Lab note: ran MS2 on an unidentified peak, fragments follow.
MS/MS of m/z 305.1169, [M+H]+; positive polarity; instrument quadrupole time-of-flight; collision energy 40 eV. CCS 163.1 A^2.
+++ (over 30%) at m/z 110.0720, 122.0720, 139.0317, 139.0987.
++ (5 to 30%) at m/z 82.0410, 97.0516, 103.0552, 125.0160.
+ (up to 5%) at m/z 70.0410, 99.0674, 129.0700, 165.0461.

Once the [M+H]+ adduct is accounted for, M = 305.1169 - 1.0073 = 304.1096 Da.
formula_candidates=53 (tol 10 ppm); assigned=C15H17ClN4O; error=+1.8 ppm; rdbe=9
With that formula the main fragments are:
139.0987 C6H11N4+, loss of C9H7ClO
139.0317 C8H8Cl+, loss of C7H10N4O
125.0160 C7H6Cl+, loss of C8H12N4O; chlorobenzyl
122.0720 C6H8N3+, loss of C9H10ClNO
110.0720 C5H8N3+, loss of C10H10ClNO
103.0552 C8H7+, loss of C7H11ClN4O
97.0516 C3H5N4+, loss of C12H13ClO
Our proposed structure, O=C(CCc1cccc(Cl)c1)NCc1nncn1C1CC1, matches the formula C15H17ClN4O.
